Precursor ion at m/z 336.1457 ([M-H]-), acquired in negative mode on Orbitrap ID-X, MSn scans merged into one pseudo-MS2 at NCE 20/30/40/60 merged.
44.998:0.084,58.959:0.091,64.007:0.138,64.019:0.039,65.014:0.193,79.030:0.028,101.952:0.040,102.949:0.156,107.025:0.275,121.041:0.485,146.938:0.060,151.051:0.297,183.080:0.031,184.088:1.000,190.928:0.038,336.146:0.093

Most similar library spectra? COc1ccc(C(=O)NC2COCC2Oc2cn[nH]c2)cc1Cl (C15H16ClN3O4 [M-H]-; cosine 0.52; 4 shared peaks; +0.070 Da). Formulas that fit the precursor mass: C18H19N5O2 (-2.7 ppm), C9H21FN9O2P (-3.0 ppm), C11H24F4N3O2P (-3.7 ppm); 19 CHNOPSFCl formulas within 5 ppm. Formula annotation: C18H19N5O2. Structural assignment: C1CC1c1cc(-c2ccccn2)nn1CCNC(=O)c1cnoc1C.
